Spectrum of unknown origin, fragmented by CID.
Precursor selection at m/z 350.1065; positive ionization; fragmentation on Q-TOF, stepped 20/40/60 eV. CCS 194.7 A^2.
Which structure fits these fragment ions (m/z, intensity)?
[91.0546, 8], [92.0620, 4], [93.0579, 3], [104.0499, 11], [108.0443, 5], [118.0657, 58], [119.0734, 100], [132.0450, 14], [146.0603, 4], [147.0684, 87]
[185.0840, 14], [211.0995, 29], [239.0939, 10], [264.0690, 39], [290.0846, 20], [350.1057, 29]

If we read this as [M+H]+, the neutral should be 350.1065 - 1.0073 = 349.0992 Da.
Elemental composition C17H19NO5S (+2.4 ppm, RDBE 9), picked from 86 formulas within 10 ppm.
Fragments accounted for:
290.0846 C15H16NO3S+, loss of C2H4O2
264.0690 C13H14NO3S+, loss of C4H6O2
147.0684 C9H9NO+, loss of C8H11O4S
132.0450 C8H6NO+, loss of C9H14O4S
119.0734 C8H9N+, loss of C9H11O5S
118.0657 C8H8N+, loss of C9H12O5S
104.0499 C7H6N+, loss of C10H14O5S
Candidate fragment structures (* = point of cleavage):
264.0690 *Nc1ccc(Oc2ccc(S(C)(=O)=O)cc2)cc1
147.0684 *c1ccc(NC(=O)C(*)C)cc1
Structure: COC(C)C(=O)Nc1ccc(Oc2ccc(S(C)(=O)=O)cc2)cc1 (C17H19NO5S).
